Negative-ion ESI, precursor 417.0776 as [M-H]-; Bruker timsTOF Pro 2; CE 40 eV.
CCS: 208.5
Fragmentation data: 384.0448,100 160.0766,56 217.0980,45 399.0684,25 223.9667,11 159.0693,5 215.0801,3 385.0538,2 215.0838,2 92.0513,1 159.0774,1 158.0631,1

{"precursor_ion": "C21H19Cl2N2O3-", "fragments": "399.0684 C21H17Cl2N2O2-; 384.0448 C20H14Cl2N2O2-; 223.9667 C10H4Cl2NO-; 217.0980 C12H13N2O2-; 160.0766 C10H10NO-", "formula": "C21H20Cl2N2O3", "groups": "amide; alcohol; benzene ring; aryl chloride", "smiles": "c1(Cl)cc(Cl)c2c(c1)C(N(C)C(=O)c1ccc(NC(=O)C3CC3)cc1)C(O)C2"}
